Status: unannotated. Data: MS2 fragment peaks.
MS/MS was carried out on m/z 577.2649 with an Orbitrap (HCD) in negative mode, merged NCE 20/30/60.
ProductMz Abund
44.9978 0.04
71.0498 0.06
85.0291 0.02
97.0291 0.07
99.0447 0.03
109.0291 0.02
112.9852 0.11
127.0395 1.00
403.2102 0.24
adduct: [M+HCOO]-
formula: C29H40O9
smiles: O1C(C)CC(O)C2(O)OC3CC4(C=O)C(CCC5C4CCC4(C)C(C6=CC(=O)OC6)CCC54O)CC3OC12
